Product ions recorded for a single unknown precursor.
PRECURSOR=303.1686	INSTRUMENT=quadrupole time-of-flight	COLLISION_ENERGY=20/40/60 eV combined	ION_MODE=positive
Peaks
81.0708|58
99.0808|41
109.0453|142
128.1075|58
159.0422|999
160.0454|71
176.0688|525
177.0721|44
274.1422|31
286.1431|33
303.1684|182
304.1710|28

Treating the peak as [M+H]+ leaves a neutral of 303.1686 - 1.0073 = 302.1613 Da.
Got 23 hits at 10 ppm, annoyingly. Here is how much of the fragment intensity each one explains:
C10H19FN8O2 -0.6 ppm, 17%
C15H21F3N2O +2.4 ppm, 90%
C13H18N8O +3.2 ppm, 81%
C12H22N4O5 +7.6 ppm, 31%
C14H23FN2O4 -9.5 ppm, 12%
The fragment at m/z 109.0453 argues against C13H18N8O, since only C15H21F3N2O gives a fit, namely C7H6F+.
On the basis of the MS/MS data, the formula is C15H21F3N2O (+2.4 ppm; 5 rings and double bonds).
Peak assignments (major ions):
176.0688 C8H9F3N+, loss of C7H13NO
159.0422 C8H6F3+, loss of C7H16N2O
128.1075 C7H14NO+, loss of C8H8F3N
109.0453 C7H6F+, loss of C8H16F2N2O
81.0708 C6H9+, loss of C9H13F3N2O
Observed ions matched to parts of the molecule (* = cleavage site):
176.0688 *NCc1ccc(C(F)(F)F)cc1
159.0422 *Cc1ccc(C(F)(F)F)cc1
128.1075 *C(=O)C(CN)CC(C)C
81.0708 *CC(*)CC(C)C
Candidate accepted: CC(C)CC(CN)C(=O)NCc1ccc(C(F)(F)F)cc1, C15H21F3N2O.
